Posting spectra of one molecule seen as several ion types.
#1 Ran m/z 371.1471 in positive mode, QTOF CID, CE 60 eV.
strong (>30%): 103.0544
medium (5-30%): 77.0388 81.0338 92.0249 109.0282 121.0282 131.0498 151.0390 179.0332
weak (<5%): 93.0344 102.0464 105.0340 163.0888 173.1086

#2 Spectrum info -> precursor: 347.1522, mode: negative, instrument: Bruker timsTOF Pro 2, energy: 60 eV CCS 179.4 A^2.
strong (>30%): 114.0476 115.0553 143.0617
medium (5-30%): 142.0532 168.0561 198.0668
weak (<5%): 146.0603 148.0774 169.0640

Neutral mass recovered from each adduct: 348.1579 from 371.1471 as [M+Na]+; 348.1595 from 347.1522 as [M-H]-.
{"formula": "C20H20N4O2", "fragments": "from the [M+Na]+ precursor, 151.0390 C9H6NNa+, 131.0498 C9H7O+, 103.0544 C8H7+, 92.0249 C4H2N3+, 77.0388 C6H5+", "smiles": "CNC(=O)c1cccc(CCNC(=O)c2c[nH]nc2-c2ccccc2)c1"}
